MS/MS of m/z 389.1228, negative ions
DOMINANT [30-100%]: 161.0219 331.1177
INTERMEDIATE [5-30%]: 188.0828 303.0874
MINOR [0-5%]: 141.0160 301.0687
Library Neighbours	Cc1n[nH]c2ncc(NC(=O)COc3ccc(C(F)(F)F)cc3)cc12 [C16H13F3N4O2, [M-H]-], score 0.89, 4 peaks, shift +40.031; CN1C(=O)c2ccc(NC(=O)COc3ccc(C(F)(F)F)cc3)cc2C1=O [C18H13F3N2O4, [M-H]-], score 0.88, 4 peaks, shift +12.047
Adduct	[M-H]-
Formula	C19H17F3N4O2
Fragments	331.1177 C17H14F3N4-, 161.0219 C7H4F3O-, 141.0160 C7H3F2O-
Name	N-[3-(4-ethyl-4H-1,2,4-triazol-3-yl)phenyl]-2-[3-(trifluoromethyl)phenoxy]acetamide
Smiles	CCn1cnnc1-c1cccc(NC(=O)COc2cccc(C(F)(F)F)c2)c1
Instrument	Bruker timsTOF Pro 2
Collision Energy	40 eV
Ccs	202.5
